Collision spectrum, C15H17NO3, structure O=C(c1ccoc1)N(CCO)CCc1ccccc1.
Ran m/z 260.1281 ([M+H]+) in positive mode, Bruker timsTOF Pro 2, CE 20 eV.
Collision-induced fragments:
148.113|100
105.070|83
95.013|57
139.040|56
260.128|29
242.118|26
119.086|6
131.086|3
Ion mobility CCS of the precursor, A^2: 154.3
